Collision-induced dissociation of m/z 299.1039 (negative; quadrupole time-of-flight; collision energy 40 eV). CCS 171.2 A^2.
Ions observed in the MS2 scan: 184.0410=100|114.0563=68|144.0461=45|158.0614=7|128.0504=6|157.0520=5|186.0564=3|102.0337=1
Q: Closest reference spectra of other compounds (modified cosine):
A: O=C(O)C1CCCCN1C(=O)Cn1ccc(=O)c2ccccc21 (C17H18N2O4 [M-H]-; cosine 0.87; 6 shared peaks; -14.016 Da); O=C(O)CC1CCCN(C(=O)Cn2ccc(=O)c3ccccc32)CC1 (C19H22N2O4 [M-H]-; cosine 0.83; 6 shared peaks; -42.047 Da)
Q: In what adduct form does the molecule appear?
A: [M-H]-
Q: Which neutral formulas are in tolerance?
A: C16H16N2O4 (+0.6 ppm), C13H23ClF2OS (-4.8 ppm), C14H21O5P (-4.9 ppm), C7H15F3N8S (+6.4 ppm), C9H21FN4O2S2 (+7.3 ppm); 43 CHNOPSFCl formulas within 10 ppm
Q: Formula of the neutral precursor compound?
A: C16H16N2O4
Q: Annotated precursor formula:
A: C16H15N2O4-
Q: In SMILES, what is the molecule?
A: C(C(=O)N1CCCC1C(=O)O)n1ccc(=O)c2ccccc21
